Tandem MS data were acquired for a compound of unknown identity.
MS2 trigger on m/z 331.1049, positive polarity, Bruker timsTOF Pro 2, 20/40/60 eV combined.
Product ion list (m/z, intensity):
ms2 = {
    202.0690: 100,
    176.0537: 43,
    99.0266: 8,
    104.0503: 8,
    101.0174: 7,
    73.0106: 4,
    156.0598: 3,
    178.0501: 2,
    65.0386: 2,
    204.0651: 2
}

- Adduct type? [M+H]+
- Molecular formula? C16H18N4S2
- Structure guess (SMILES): c1cccc(-c2nc(C)c(C(C)NCc3nnc(C)s3)s2)c1
- Common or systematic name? [(5-methyl-1,3,4-thiadiazol-2-yl)methyl][1-(4-methyl-2-phenyl-1,3-thiazol-5-yl)ethyl]amine
